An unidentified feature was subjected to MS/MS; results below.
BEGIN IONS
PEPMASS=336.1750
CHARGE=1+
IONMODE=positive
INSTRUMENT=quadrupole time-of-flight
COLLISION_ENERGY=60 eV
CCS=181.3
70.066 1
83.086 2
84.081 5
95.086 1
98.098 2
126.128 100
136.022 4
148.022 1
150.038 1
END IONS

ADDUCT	[M+H]+
FORMULA	C17H25N3O2S
SMILES	C1CCCCCCN1CC(=O)Nc1ccccc1SCC(N)=O
